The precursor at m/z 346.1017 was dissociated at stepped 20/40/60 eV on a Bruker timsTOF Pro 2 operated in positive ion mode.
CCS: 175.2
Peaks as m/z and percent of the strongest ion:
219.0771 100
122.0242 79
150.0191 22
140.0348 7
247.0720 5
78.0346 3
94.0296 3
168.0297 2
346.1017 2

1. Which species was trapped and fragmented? [M+H]+
2. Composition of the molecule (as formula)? C14H14F3N3O4
3. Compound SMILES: O=C(O)c1ccc(C(=O)N2CCCC2C(=O)NCC(F)(F)F)nc1
